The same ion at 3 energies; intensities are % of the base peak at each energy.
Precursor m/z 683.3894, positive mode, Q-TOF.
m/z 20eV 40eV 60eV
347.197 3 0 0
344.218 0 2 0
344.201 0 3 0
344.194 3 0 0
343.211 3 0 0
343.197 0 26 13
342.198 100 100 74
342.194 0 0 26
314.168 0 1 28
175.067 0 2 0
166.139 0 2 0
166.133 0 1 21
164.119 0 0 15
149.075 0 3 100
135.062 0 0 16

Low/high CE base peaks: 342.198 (C20H25FN3O+) / 149.075 (C10H10F+).
ADDUCT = [2M+H]+
FORMULA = C20H24FN3O
SMILES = Cn1cc(CC2CCN(C(=O)C3(c4cccc(F)c4)CCC3)C2)cn1
NAME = 4-({1-[1-(3-fluorophenyl)cyclobutanecarbonyl]pyrrolidin-3-yl}methyl)-1-methyl-1H-pyrazole
